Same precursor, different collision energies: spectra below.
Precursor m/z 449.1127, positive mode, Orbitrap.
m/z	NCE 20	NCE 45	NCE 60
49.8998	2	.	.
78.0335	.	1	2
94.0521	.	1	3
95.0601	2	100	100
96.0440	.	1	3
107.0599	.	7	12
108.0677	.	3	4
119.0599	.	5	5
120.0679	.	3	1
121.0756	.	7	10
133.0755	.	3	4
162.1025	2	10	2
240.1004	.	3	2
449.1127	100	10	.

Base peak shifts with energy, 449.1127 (C20H25N4O2S3+) first, then 95.0601 (C5H7N2+) at the top of the ramp.
Selected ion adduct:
[M+H]+
For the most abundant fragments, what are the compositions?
162.1025 C9H12N3+, 107.0599 C6H7N2+, 95.0601 C5H7N2+
MolecularFormula:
C20H24N4O2S3
Structure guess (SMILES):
N1(S(=O)(=O)c2cc(-c3nc(C(C)(C)C)cs3)cs2)CCN(c2ccccn2)CC1
Any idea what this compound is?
1-{[4-(4-TERT-BUTYL-1,3-THIAZOL-2-YL)THIOPHEN-2-YL]SULFONYL}-4-(PYRIDIN-2-YL)PIPERAZINE
